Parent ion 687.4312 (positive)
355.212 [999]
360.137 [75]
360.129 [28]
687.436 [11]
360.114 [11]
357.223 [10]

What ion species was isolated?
[2M+Na]+
neutral_monoisotopic_mass:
332.2212
Molecular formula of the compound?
C18H28N4O2
Q: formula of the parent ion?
C36H56N8NaO4+
Which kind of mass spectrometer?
Bruker timsTOF Pro 2
Which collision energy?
20 eV
CCS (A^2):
257.7
